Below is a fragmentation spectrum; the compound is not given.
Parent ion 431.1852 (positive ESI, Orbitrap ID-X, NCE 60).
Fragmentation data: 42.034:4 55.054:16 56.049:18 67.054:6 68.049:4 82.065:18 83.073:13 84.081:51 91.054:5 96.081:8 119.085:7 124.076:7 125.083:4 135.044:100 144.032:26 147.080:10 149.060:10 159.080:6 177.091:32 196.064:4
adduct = [M+H]+
formula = C22H27ClN4O3
smiles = O=C(COc1cccc2c1OC(C)(C)C2)N1CCC(N(C)c2ncc(Cl)cn2)CC1
